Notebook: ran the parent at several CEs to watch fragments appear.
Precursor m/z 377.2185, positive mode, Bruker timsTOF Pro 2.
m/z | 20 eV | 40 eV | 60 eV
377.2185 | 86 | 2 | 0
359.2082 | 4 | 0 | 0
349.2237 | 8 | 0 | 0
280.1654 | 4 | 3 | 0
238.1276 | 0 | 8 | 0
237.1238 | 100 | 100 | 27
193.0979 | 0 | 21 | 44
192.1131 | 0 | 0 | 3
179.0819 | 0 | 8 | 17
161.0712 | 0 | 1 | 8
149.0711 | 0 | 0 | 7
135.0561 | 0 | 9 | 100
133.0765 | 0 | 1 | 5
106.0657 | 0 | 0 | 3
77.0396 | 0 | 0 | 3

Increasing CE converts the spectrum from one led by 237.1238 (C12H17N2O3+) to one led by 135.0561 (C7H7N2O+).
Question: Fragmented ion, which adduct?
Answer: [M+H]+
Question: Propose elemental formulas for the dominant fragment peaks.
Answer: 237.1238 C12H17N2O3+, 193.0979 C10H13N2O2+, 179.0819 C9H11N2O2+, 135.0561 C7H7N2O+
Question: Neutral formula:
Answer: C19H28N4O4
Question: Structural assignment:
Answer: COCCn1nc(C(=O)N2CCN(C3CC3)C(=O)C2)c2c1C(C)OC(C)C2
